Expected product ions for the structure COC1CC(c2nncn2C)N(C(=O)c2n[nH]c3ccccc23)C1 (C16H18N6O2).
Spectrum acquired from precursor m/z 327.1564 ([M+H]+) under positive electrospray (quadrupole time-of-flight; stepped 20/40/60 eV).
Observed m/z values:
327.157, 0.31 <C16H19N6O2+> | 244.108, 0.39 <C13H14N3O2+> | 145.040, 1.00 <C8H5N2O+>
117.045, 0.09 <C7H5N2+> | 100.076, 0.32 <C5H10NO+> | 90.034, 0.10
84.056, 0.10 <C3H6N3+>
CCS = 179.8
